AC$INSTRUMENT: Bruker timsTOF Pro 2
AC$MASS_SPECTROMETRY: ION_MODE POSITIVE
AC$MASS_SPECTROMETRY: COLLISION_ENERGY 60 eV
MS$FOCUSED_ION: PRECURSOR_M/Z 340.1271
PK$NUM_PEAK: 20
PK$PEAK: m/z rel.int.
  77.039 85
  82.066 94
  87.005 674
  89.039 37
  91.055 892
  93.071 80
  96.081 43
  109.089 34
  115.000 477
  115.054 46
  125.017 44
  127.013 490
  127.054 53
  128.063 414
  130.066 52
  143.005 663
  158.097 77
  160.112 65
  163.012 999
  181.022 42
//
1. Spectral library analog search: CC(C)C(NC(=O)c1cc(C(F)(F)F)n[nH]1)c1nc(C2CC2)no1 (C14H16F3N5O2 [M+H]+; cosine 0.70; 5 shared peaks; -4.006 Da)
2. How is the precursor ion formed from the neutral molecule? [M+H]+
3. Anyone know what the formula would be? C16H16F3N3O2
4. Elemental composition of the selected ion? C16H17F3N3O2+
5. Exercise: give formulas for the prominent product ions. 163.012 C5H2F3N2O+, 143.005 C5HF2N2O+, 91.055 C7H7+
6. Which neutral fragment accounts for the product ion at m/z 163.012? C11H15NO
7. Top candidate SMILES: O=C(c1cc(C(F)(F)F)n[nH]1)N1CCC(CO)(c2ccccc2)C1
8. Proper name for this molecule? {3-phenyl-1-[3-(trifluoromethyl)-1H-pyrazole-5-carbonyl]pyrrolidin-3-yl}methanol
